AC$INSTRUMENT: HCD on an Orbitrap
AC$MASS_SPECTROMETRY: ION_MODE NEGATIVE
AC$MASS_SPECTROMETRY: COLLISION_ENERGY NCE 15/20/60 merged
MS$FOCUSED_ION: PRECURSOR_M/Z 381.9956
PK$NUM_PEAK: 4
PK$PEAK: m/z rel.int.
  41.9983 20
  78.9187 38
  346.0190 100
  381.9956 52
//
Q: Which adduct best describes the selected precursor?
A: [M+Cl]-
Q: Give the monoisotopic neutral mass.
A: 347.0269
Q: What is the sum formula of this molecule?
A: C15H14BrN3O2
Q: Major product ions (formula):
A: 346.0190 C15H13BrN3O2-, 78.9187 Br-, 41.9983 CNO-
Q: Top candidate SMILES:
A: O=C(NCCNC(=O)c1ccccc1Br)c1ccncc1
